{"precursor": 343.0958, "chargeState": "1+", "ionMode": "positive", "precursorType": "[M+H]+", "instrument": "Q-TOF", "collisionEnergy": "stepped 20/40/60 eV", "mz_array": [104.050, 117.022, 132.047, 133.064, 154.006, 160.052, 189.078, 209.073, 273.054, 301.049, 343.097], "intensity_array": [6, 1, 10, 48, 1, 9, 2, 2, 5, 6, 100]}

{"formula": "C17H15ClN4O2", "smiles": "c12cc(C(=O)N3CC(C)Oc4ccc(Cl)cc43)ccc1n(C)nn2"}
